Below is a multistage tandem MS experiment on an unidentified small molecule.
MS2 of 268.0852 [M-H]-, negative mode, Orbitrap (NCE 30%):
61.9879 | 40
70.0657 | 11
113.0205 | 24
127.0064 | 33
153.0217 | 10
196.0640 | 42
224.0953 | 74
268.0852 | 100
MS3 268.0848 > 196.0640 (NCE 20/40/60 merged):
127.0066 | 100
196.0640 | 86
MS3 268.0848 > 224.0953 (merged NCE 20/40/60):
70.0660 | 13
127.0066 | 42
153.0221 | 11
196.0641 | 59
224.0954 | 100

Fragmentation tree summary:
C12H15ClN3O2- -(C3H4O2)-> C9H11ClN3-
C12H15ClN3O2- -(CO2)-> C11H15ClN3-
Identify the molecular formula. C12H16ClN3O2
Proper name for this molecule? 2-[4-(5-chloropyridin-2-yl)piperazin-1-yl]propanoic acid
Structure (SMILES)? c1(N2CCN(C(C)C(=O)O)CC2)ccc(Cl)cn1
